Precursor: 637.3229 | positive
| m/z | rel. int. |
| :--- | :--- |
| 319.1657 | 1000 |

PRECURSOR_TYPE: [2M+H]+. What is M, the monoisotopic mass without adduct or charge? 318.1580. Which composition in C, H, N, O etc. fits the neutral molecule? C17H22N2O4. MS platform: Bruker timsTOF Pro 2. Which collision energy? 20 eV. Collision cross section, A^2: 247.3.
